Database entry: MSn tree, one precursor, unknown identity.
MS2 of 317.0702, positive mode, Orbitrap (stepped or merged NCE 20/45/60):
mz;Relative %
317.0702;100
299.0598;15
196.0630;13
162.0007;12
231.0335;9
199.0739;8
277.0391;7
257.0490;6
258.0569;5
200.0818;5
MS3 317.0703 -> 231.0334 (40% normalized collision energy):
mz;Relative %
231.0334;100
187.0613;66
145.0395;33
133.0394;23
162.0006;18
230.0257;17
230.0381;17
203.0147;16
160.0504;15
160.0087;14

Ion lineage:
C14H13N4O3S+ -(C4H6O2)-> C10H7N4OS+
Adduct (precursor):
[M+H]+
Neutral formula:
C14H12N4O3S
Please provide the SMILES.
C=CCn1c(=O)c2ccccc2n2c(SCC(=O)O)nnc12
